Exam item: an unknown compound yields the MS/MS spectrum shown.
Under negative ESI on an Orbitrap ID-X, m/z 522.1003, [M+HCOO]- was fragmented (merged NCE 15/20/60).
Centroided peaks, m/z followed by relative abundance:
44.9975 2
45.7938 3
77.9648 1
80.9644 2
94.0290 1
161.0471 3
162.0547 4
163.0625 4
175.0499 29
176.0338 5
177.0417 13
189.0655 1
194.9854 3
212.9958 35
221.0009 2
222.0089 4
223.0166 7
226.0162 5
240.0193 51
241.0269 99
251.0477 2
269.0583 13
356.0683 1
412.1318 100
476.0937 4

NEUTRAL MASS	477.1028
PRECURSOR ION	C22H24N3O8S2-
FRAGMENTS	476.0937 C21H22N3O6S2-, 412.1318 C21H22N3O4S-
NEUTRAL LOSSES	CH2O2 (formic acid from the adduct) to 476.0937
FORMULA	C21H23N3O6S2
RDBE	12
GROUPS	lactam; sulfonamide; benzene ring; indole
SMILES	CCOc1ccc(N2C(=O)CCS2(=O)=O)cc1S(=O)(=O)NCCc1c[nH]c2ccccc12
